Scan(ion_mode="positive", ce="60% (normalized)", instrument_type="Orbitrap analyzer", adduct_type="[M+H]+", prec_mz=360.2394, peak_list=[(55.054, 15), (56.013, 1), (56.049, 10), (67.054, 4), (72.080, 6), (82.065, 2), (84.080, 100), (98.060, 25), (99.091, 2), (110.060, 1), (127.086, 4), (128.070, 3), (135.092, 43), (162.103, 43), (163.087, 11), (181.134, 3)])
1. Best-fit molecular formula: C19H29N5O2
2. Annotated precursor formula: C19H30N5O2+
3. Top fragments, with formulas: 162.103 C9H12N3+, 135.092 C8H11N2+, 84.080 C5H10N+
4. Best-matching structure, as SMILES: C1CCN(C(=O)N2CCCC(NC(=O)Cc3n[nH]c4c3CCCC4)C2)C1
